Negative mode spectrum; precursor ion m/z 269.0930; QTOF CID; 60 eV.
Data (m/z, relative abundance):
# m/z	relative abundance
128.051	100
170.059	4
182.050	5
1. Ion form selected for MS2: [M-H]-
2. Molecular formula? C15H14N2O3
3. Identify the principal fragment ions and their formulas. 182.050 C11H6N2O-; 128.051 C9H6N-
4. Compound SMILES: O=C(NC1(C(=O)O)CCC1)c1ccc2ncccc2c1
5. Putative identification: 1-(quinoline-6-amido)cyclobutane-1-carboxylic acid
